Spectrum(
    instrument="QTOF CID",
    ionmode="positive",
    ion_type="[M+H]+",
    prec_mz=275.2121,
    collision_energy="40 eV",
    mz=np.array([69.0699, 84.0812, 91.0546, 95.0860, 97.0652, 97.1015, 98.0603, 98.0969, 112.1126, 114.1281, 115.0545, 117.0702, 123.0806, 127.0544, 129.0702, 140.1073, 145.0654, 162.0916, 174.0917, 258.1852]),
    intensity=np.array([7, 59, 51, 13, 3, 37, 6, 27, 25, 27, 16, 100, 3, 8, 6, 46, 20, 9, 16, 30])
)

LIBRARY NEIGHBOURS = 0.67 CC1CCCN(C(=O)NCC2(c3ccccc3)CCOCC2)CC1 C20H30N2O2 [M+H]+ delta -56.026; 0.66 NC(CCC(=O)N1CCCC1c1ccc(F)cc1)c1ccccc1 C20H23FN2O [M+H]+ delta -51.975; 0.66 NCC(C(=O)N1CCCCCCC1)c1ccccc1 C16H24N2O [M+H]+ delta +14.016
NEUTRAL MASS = 274.2045
FORMULA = C17H26N2O
PRECURSOR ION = C17H27N2O+
GROUPS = amide; primary amine; benzene ring; piperidine
SMILES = CC1CCCN(C(=O)CCC(N)c2ccccc2)C1C
NAME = 4-amino-1-(2,3-dimethylpiperidin-1-yl)-4-phenylbutan-1-one
